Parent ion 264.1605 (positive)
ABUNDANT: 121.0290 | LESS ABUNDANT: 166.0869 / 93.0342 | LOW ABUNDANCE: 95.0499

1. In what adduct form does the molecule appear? [M+H]+
2. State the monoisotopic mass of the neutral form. 263.1521
3. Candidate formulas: C15H21NO3 (+4.1 ppm), C10H22ClN5O (+7.4 ppm), C9H22N5O2P (+8.0 ppm); 10 CHNOPSFCl formulas within 10 ppm
4. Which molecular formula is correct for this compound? C15H21NO3
5. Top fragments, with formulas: 166.0869 C9H12NO2+; 121.0290 C7H5O2+; 95.0499 C6H7O+; 93.0342 C6H5O+
6. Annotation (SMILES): CCNC(=O)c1ccc(OC2CC(OCC)C2)cc1
7. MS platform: Bruker timsTOF Pro 2
8. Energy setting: 40 eV
9. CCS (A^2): 172.2
